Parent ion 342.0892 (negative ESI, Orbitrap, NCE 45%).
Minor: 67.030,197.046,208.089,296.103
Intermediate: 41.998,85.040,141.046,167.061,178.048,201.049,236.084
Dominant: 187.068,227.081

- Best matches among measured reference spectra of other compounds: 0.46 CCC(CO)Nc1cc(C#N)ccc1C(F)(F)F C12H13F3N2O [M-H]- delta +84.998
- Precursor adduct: [M-H]-
- What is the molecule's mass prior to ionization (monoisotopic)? 343.0966
- What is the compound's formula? C15H16F3N3OS
- Formula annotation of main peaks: 227.081 C11H10F3N2-, 187.068 C11H8FN2-, 178.048 C10H6F2N-, 167.061 C11H7N2-, 85.040 C3H5N2O-
- Candidate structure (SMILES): N(CCc1c(C(F)(F)F)[nH]c2ccccc12)C(=O)C1CSCN1
